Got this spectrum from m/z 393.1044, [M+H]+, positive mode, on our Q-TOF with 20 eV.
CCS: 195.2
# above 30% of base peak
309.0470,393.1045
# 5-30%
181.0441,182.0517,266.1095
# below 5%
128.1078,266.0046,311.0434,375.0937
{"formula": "C19H21ClN2O3S", "smiles": "O=C(Cc1csc(COc2ccc(Cl)cc2)n1)N1CCOCC1C1CC1"}
